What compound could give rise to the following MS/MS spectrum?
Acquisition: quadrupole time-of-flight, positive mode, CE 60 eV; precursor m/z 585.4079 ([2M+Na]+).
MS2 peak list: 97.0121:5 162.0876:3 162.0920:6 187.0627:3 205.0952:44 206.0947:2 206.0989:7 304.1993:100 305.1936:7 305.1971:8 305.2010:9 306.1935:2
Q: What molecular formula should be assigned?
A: C15H27N3O2
Q: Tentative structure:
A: C=C(C)CN(CC)C(=O)NC1CC(=O)N(C(C)(C)C)C1
